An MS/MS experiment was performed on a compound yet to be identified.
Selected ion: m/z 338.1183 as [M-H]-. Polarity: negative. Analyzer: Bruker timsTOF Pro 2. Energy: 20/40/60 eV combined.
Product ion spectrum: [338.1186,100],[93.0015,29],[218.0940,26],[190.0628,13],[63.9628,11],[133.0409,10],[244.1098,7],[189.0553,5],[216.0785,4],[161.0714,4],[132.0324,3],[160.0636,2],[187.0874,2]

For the [M-H]- case the neutral comes to 338.1183 + 1.0073 = 339.1256 Da.
60 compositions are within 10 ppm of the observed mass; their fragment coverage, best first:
C15H21N3O4S +0.9 ppm, 100%
C14H24F2NO2PS +6.6 ppm, 92%
C13H15F2N7O2 +0.1 ppm, 90%
C10H16F3N7O3 -3.2 ppm, 90%
C16H14FN7O +3.5 ppm, 90%
m/z 161.0714 is explained by C15H21N3O4S as C9H9N2O-; no subformula of C14H24F2NO2PS matches it.
C15H21N3O4S accounts for the largest share of fragment intensity and is selected (+0.9 ppm, RDBE 7).
Proposed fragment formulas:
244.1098 C13H14N3O2-, loss of C2H6O2S
218.0940 C11H12N3O2-, loss of C4H8O2S
216.0785 C11H10N3O2-, loss of C4H10O2S
190.0628 C9H8N3O2-, loss of C6H12O2S
161.0714 C9H9N2O-, loss of C6H11NO3S
133.0409 C7H5N2O-, loss of C8H15NO3S
93.0015 C2H5O2S-, loss of C13H15N3O2
63.9628 O2S-, loss of C15H20N3O2
The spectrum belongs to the C15H21N3O4S compound CCn1c(=O)[nH]c2ccc(C(=O)N(C)CCS(=O)(=O)CC)cc21.
